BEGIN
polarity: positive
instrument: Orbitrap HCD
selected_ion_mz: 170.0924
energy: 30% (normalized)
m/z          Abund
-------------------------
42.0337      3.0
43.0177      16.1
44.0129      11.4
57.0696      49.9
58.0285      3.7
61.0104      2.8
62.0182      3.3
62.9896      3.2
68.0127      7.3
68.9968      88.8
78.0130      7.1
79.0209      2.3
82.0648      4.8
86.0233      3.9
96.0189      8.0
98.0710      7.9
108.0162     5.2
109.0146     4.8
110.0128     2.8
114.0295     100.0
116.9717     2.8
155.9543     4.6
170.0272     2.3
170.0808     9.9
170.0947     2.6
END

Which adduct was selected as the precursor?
[M+H]+
Predicted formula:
C7H11N3O2
Assign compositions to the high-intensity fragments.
114.0295 C3H4N3O2+; 98.0710 C4H8N3+; 96.0189 C3H2N3O+; 57.0696 C4H9+
Do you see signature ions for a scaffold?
57.0696 = butyl cation
Can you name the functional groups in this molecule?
carboxylic acid
Please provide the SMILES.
CC(C)(C)n1cc(C(=O)O)nn1
